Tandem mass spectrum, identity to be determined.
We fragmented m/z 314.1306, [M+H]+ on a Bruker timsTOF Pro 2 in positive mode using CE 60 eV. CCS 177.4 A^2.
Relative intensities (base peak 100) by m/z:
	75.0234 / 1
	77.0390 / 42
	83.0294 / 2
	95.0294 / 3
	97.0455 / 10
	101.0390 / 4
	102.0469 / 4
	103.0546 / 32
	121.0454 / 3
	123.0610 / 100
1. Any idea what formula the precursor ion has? C17H17FN3O2+
2. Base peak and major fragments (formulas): 123.0610 C8H8F+; 121.0454 C8H6F+; 103.0546 C8H7+; 101.0390 C8H5+; 97.0455 C6H6F+; 95.0294 C6H4F+; 77.0390 C6H5+
3. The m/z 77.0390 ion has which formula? C6H5+
4. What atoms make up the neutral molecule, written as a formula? C17H16FN3O2
5. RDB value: 11
6. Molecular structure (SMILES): o1c(NCc2ccc(F)c(C)c2)nnc1-c1ccc(OC)cc1
